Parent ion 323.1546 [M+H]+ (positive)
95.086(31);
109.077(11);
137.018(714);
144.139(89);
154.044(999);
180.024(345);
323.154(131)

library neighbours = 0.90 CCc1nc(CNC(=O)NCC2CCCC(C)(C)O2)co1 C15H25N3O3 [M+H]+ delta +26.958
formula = C15H22N4O2S
fragments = 180.024 C7H6N3OS+; 154.044 C6H8N3S+; 144.139 C8H18NO+; 137.018 C6H5N2S+; 95.086 C7H11+
smiles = c1csc2nc(CNC(=O)NCC3(CCOC)CCC3)cn12
instrument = Bruker timsTOF Pro 2
collision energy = 20 eV
